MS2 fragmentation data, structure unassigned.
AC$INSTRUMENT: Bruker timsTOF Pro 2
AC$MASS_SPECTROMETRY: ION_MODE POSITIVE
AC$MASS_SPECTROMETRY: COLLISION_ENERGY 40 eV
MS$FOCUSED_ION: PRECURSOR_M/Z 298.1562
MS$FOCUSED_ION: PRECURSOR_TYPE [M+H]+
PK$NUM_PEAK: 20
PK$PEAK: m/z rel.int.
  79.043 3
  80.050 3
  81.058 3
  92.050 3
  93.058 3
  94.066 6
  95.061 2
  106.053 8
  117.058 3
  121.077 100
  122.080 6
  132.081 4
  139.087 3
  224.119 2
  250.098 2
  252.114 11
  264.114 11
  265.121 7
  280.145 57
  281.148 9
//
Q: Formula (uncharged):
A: C17H19N3O2
Q: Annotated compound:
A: 1-[4-(dimethylamino)pyridine-2-carbonyl]-1,2,3,4-tetrahydroquinolin-8-ol
Q: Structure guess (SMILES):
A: CN(C)c1ccnc(C(=O)N2CCCc3cccc(O)c32)c1
